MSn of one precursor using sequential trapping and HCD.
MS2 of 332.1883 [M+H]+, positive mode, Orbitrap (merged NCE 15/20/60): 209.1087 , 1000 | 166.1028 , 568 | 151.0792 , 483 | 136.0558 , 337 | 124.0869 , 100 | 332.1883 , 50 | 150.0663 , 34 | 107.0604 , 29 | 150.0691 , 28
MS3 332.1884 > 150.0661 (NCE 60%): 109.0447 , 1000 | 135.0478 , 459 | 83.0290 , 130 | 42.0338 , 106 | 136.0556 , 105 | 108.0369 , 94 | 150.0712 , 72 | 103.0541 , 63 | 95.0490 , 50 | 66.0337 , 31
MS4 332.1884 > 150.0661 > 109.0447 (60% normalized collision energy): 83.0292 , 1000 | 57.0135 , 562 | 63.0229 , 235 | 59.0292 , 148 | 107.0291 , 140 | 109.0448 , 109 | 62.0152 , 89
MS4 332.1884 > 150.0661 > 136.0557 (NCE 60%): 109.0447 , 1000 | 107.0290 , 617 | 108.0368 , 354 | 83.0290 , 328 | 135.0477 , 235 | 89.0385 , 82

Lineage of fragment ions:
C17H23FN5O+ -(C10H15FN2)-> C7H8N3O+
formula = C17H22FN5O
name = 1-{1-[2-(dimethylamino)-5-fluorophenyl]ethyl}-3-[(2-methylpyrimidin-4-yl)methyl]urea
smiles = Cc1nccc(CNC(=O)NC(C)c2cc(F)ccc2N(C)C)n1
